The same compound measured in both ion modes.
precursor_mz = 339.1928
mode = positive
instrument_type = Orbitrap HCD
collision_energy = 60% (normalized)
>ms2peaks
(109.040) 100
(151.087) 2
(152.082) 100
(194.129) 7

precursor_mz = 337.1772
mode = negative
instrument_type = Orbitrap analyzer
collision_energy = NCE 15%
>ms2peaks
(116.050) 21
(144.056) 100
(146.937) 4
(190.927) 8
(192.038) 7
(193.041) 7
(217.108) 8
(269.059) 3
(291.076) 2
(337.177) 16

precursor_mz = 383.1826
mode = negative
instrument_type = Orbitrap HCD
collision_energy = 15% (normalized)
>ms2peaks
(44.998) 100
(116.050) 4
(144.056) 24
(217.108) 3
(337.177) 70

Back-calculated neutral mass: 338.1855 from 339.1928 as [M+H]+, 338.1845 from 337.1772 as [M-H]-, 338.1844 from 383.1826 as [M+HCOO]-.
Formula: C18H22N6O
Fragments: from the [M+H]+ precursor, 194.129 C10H16N3O+; 152.082 C7H10N3O+; 109.040 C5H5N2O+
Smiles: Cc1c(C(=O)NCCn2cc(-c3ccccc3)nn2)cnn1C(C)C
